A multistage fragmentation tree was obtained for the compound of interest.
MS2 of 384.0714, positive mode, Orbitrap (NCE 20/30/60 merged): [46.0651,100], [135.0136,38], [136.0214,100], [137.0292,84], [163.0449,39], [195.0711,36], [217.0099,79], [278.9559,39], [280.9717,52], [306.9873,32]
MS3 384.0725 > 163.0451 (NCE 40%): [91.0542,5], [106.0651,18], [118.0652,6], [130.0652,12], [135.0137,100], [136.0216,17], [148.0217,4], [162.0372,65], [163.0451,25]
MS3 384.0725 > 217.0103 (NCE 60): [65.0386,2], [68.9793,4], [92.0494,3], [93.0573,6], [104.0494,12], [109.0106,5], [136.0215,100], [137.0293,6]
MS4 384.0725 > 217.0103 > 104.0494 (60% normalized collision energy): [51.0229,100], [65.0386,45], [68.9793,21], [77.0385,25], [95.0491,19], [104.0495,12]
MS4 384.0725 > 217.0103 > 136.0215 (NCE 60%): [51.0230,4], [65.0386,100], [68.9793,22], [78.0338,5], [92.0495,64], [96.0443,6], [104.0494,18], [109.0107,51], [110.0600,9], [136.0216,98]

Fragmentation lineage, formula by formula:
C12H22N3O5S3+ -(C5H13NO3S)-> C7H9N2O2S2+ -(H3NO2S)-> C7H6NS+
Which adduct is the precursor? [M+H]+
Which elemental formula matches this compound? C12H21N3O5S3
Chemical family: Thienothiazines
Substance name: Brinzolamide
Predicted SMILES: CCNC1CN(CCCOC)S(=O)(=O)c2sc(S(N)(=O)=O)cc21
